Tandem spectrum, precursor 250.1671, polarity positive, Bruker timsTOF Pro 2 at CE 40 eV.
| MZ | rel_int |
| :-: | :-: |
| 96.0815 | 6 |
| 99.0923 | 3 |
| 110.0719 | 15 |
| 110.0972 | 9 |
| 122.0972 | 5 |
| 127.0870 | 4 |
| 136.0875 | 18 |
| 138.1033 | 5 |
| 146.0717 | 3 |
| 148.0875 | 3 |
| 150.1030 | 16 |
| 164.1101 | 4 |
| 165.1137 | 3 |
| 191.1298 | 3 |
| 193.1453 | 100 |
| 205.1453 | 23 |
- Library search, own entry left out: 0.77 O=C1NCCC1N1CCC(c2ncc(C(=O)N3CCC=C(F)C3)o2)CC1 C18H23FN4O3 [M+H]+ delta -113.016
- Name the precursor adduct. [M+H]+
- What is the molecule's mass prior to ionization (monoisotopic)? 249.1590
- Candidate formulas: C9H20FN5O2 (-1.1 ppm), C12H19N5O (+3.5 ppm), C11H24ClN3O (-3.9 ppm), C12H27NS2 (+5.3 ppm), C11H23NO5 (+8.8 ppm); 6 CHNOPSFCl formulas within 10 ppm
- Molecular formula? C12H19N5O
- Proposed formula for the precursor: C12H20N5O+
- Fragmentation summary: 205.1453 C11H17N4+, 193.1453 C10H17N4+, 136.0875 C7H10N3+
- Observed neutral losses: CH3NO (formamide (or NH3 + CO)) to 205.1453
- Structure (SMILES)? c1(C)nc(C2CCCN(C3CCNC3=O)C2)n[nH]1
